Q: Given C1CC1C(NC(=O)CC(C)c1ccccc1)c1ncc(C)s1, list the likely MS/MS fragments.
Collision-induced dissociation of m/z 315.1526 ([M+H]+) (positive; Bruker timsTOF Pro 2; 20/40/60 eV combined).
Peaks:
  (105.070, 5) <C8H9+>
  (112.022, 6) <C5H6NS+>
  (136.022, 3) <C7H6NS+>
  (137.030, 24) <C7H7NS+>
  (150.037, 25) <C8H8NS+>
  (152.054, 100) <C8H10NS+>
  (315.153, 3) <C18H23N2OS+>
